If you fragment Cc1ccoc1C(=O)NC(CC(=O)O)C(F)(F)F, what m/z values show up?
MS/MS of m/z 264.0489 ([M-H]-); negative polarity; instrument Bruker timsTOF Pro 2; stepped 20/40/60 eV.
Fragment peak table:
200.053:100[C9H8F2NO2-] 124.040:84[C6H6NO2-] 264.049:47[C10H9F3NO4-] 180.047:25[C9H7FNO2-] 160.040:14[C9H6NO2-] 139.001:10[C4H2F3O2-] 132.045:7[C8H6NO-] 81.035:4 95.012:3[C3H2F3-]
